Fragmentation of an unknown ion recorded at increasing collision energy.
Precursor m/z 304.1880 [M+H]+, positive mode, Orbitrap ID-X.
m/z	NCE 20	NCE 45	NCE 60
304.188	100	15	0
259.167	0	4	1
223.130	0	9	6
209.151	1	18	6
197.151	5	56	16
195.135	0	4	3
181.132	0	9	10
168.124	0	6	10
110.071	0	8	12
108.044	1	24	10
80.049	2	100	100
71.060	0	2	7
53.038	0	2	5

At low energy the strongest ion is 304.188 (C14H22N7O+), but at high energy 80.049 (C5H6N+) outgrows it.
Determine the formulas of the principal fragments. 209.151 C9H17N6+; 197.151 C8H17N6+; 108.044 C6H6NO+; 80.049 C5H6N+. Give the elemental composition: C14H21N7O. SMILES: CN(C)c1nc(CNC(=O)Cn2cccc2)nc(N(C)C)n1.
